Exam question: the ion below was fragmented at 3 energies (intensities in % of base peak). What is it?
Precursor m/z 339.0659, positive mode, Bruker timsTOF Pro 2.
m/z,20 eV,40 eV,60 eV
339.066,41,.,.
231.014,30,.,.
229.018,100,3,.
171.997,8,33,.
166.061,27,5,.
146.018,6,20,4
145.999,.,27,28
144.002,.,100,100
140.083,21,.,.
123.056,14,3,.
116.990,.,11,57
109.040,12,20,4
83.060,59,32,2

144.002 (C6H4ClFN+) becomes the base peak at high energy, while 229.018 (C9H7ClFN2O2+) holds that role at low energy.
Selected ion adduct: [M+H]+. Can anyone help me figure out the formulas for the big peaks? 229.018 C9H7ClFN2O2+; 171.997 C7H4ClFNO+; 166.061 C7H8N3O2+; 146.018 C6H6ClFN+; 144.002 C6H4ClFN+; 109.040 C5H5N2O+; 83.060 C4H7N2+. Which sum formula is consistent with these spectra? C14H12ClFN4O3. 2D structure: C(=O)(NCc1nc(C2CC2)no1)C(=O)Nc1ccc(Cl)cc1F. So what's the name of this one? N'-(4-chloro-2-fluorophenyl)-N-[(3-cyclopropyl-1,2,4-oxadiazol-5-yl)methyl]ethanediamide.
